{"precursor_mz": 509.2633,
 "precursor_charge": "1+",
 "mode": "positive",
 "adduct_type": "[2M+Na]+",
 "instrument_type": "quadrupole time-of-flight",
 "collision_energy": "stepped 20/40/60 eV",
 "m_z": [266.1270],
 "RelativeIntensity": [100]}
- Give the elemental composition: C14H17N3O
- PRECURSOR_FORMULA: C28H34N6NaO2+
- MS2 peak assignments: 266.1270 C14H17N3NaO+
